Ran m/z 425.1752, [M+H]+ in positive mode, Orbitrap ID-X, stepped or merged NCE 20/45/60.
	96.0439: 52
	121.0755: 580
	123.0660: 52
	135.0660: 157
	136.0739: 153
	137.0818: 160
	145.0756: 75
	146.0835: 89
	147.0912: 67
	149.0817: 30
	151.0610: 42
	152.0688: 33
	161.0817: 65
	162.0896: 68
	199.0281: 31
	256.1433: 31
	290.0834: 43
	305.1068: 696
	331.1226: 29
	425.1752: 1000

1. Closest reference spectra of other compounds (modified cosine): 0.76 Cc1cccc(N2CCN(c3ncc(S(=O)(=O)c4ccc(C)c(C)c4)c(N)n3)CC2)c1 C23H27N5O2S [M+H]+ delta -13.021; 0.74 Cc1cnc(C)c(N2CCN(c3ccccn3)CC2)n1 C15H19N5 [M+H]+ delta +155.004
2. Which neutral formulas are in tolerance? C21H24N6O2S (-0.5 ppm), C26H26F2OS (+1.6 ppm), C19H33ClO6S (-1.7 ppm); 89 CHNOPSFCl formulas within 5 ppm
3. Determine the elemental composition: C21H24N6O2S
4. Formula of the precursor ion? C21H25N6O2S+
5. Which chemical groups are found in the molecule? sulfone, benzene ring, pyridine, piperazine, pyrimidine
6. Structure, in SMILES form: CCc1ccc(S(=O)(=O)c2cnc(N3CCN(c4ccccn4)CC3)nc2N)cc1
7. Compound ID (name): 5-(4-ETHYLBENZENESULFONYL)-2-[4-(PYRIDIN-2-YL)PIPERAZIN-1-YL]PYRIMIDIN-4-AMINE
